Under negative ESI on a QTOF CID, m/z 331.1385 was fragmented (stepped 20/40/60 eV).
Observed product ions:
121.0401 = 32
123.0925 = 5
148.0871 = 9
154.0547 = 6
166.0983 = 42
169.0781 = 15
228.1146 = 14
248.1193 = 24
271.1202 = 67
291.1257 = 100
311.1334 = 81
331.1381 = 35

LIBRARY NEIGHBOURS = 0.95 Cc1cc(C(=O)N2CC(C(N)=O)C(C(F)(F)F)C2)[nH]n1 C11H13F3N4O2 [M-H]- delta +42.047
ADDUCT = [M-H]-
CANDIDATE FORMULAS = C14H19F3N4O2 (-0.7 ppm), C15H24O8 (-4.0 ppm), C13H24ClF3N2O2 (-6.2 ppm), C13H27Cl2FN2O2 (+7.3 ppm); 50 CHNOPSFCl formulas within 10 ppm
FORMULA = C14H19F3N4O2
PRECURSOR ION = C14H18F3N4O2-
SMILES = CC(C)(C)c1cc(C(=O)N2CC(C(N)=O)C(C(F)(F)F)C2)[nH]n1
